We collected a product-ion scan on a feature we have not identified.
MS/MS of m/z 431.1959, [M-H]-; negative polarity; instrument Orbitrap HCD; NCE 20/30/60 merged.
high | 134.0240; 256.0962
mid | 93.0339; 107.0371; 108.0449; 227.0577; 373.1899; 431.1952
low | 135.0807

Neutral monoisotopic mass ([M-H]-): 431.1959 + 1.0073 = 432.2032 Da
69 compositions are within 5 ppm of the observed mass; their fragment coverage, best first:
C19H25FN8O3 -0.4 ppm, 100%
C20H29N6O3P -1.6 ppm, 100%
C21H29ClN6O2 -2.0 ppm, 100%
C26H28N2O4 -4.0 ppm, 100%
C19H33FN4O2S2 +0.6 ppm, 98%
Tied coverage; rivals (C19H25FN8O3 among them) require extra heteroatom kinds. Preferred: C26H28N2O4, -4.0 ppm, RDBE 14.
Peak-by-peak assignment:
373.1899 C24H25N2O2-, loss of C2H2O2
256.0962 C15H14NO3-, loss of C11H13NO
134.0240 C7H4NO2-, loss of C19H23NO2
107.0371 C6H5NO-, loss of C20H22NO3
93.0339 C6H5O-, loss of C20H22N2O3
Fragment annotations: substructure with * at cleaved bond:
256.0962 *Oc1ccc(C(=O)Nc2ccccc2OCC)cc1
107.0371 *Nc1ccccc1O*
With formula C26H28N2O4, the structure that explains the spectrum is CCOc1ccccc1NC(=O)c1ccc(OCC(=O)Nc2ccccc2C(C)C)cc1.
